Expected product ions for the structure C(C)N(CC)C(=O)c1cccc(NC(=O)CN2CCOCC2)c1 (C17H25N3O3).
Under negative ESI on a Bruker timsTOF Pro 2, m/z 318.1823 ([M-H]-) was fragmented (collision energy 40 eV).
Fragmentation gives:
#m/z;int;Annotation
191.1193;100;C11H15N2O-
163.0885;14;C9H11N2O-
318.1838;8;C17H24N3O3-
288.1704;6;C16H22N3O2-
92.0510;5;C6H6N-
231.1113;2;
163.1233;2;C10H15N2-
Ion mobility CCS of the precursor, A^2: 184.5
